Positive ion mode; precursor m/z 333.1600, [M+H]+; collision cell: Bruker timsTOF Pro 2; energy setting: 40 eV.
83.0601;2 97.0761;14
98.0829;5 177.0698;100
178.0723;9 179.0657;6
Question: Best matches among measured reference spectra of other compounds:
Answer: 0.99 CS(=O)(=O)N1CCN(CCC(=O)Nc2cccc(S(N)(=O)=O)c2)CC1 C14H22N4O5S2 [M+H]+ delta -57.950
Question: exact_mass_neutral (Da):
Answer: 332.1518
Question: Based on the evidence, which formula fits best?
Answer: C13H24N4O4S
Question: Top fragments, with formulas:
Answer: 177.0698 C6H13N2O2S+, 97.0761 C5H9N2+
Question: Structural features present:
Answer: amide, lactam, tertiary amine, sulfonamide, piperazine
Question: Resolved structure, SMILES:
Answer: CS(=O)(=O)N1CCN(CC(=O)NC2CCCCNC2=O)CC1
Question: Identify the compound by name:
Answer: 2-(4-methanesulfonylpiperazin-1-yl)-N-(2-oxoazepan-3-yl)acetamide
